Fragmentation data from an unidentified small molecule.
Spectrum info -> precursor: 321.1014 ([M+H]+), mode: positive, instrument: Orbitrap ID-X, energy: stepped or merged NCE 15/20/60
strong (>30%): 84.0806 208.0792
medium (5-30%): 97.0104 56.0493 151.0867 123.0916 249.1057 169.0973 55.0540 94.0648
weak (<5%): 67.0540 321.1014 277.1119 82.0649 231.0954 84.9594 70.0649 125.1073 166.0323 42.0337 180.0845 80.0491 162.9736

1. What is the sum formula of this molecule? C14H16N4O3S
2. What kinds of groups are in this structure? carboxylic acid; amide; piperidine; thiophene
3. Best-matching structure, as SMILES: O=C(O)c1cn(C2CCCN(C(=O)Cc3ccsc3)C2)nn1
